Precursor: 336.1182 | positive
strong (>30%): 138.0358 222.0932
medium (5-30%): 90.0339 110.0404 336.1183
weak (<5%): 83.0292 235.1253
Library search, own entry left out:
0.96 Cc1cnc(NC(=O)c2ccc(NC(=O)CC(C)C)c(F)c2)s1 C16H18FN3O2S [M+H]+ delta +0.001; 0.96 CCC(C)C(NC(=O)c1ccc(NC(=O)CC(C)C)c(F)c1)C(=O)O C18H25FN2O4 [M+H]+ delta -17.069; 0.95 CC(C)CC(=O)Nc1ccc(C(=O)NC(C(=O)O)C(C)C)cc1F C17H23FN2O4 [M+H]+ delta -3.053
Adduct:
[M+H]+
What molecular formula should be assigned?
C16H18FN3O2S
Annotate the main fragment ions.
222.0932 C12H13FNO2+, 138.0358 C7H5FNO+, 110.0404 C6H5FN+, 90.0339 C6H4N+
Please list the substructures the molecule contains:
amide; benzene ring; thiazole; aryl fluoride
Compound:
3-fluoro-N-methyl-4-(3-methylbutanamido)-N-(1,3-thiazol-2-yl)benzamide
In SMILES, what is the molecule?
CC(C)CC(=O)Nc1ccc(C(=O)N(C)c2nccs2)cc1F
Instrument:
Bruker timsTOF Pro 2
Which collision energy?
stepped 20/40/60 eV
CCS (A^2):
185.6
